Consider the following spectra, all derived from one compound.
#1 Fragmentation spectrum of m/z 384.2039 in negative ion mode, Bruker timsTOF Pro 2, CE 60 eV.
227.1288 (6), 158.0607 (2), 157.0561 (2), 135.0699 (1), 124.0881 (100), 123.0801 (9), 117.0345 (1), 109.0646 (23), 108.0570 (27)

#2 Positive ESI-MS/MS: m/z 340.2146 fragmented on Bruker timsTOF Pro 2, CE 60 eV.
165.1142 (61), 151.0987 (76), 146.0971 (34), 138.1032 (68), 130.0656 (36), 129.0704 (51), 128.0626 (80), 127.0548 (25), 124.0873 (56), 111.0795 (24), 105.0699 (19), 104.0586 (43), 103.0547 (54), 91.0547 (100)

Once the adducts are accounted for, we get 339.2057 from 384.2039 as [M+HCOO]-; 339.2073 from 340.2146 as [M+H]+.
Formula: C19H25N5O
Fragments: from the [M+H]+ precursor, 165.1142 C8H13N4+, 151.0987 C7H11N4+, 138.1032 C7H12N3+, 128.0626 C10H8+, 91.0547 C7H7+
Smiles: C(C(=O)NC1CC1)(c1ccccc1)N1CCn2c(nnc2C(C)C)C1
Name: N-cyclopropyl-2-phenyl-2-[3-(propan-2-yl)-5H,6H,7H,8H-[1,2,4]triazolo[4,3-a]pyrazin-7-yl]acetamide
